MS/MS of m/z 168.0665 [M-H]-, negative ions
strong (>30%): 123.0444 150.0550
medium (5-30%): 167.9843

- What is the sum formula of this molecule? C8H11NO3
- Predicted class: Benzenediols
- Biosynthetic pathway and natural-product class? Alkaloids; Tyrosine alkaloids; Phenylethylamines
- Assigned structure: NCC(O)c1ccc(O)c(O)c1
- What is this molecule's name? norepinephrine
- Which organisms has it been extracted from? Vicia faba, Portulaca oleracea and others
- MS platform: Orbitrap ID-X
- Collision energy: 30% (normalized)
